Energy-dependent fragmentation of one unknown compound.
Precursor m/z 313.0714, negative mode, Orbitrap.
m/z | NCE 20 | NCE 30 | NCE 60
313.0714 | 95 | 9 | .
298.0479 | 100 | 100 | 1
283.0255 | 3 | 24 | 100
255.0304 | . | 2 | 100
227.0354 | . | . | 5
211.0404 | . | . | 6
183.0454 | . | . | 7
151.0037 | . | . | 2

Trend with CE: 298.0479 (C16H10O6-) dominant early, 283.0255 (C15H7O6-) dominant late.
Q: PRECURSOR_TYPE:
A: [M-H]-
Q: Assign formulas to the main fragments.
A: 298.0479 C16H10O6-, 283.0255 C15H7O6-, 255.0304 C14H7O5-
Q: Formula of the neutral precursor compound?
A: C17H14O6
Q: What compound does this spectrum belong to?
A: Kumatakenin
Q: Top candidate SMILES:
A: COc1cc(O)c2c(=O)c(OC)c(-c3ccc(O)cc3)oc2c1
Q: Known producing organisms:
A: Glycyrrhiza glabra, Chiliadenus iphionoides, among others
